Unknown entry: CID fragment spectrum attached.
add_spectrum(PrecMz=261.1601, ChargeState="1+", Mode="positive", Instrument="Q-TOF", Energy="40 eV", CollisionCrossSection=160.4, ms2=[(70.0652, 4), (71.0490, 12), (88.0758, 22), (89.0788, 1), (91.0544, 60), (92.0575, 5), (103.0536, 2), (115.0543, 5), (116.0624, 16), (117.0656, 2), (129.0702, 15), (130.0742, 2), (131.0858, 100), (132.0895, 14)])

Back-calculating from [M+H]+, 261.1601 - 1.0073 yields a neutral mass of 260.1528 Da.
Formula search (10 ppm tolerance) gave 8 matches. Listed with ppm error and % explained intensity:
C8H20N8S -1.3 ppm, 25%
C15H20N2O2 +1.3 ppm, 96%
C8H17FN8O +7.3 ppm, 90%
Fragment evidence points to C15H20N2O2; deviation +1.3 ppm, 7 rings plus double bonds.
Annotated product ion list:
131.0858 C10H11+, loss of C5H10N2O2
129.0702 C10H9+, loss of C5H12N2O2
116.0624 C9H8+, loss of C6H13N2O2
115.0543 C9H7+, loss of C6H14N2O2
91.0544 C7H7+, loss of C8H14N2O2; benzyl/tropylium
88.0758 C4H10NO+, loss of C11H11NO
71.0490 C4H7O+, loss of C11H14N2O
70.0652 C4H8N+, loss of C11H13NO2
Output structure CC1c2ccccc2CC1NC(=O)NC1CCOC1, formula C15H20N2O2.
Any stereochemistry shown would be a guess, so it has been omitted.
